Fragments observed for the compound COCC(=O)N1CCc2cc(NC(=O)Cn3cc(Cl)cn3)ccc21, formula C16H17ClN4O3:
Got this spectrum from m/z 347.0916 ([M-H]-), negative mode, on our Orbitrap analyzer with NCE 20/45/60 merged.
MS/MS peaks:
41.9981;29 = CNO-
100.9907;302 = C3H2ClN2-
131.0608;35 = C8H7N2-
140.9855;65 = C5H2ClN2O-
157.0408;29 = C9H5N2O-
159.0557;158 = C9H7N2O-
205.0975;40 = C11H13N2O2-
231.0769;127 = C12H11N2O3-
347.0917;1000 = C16H16ClN4O3-
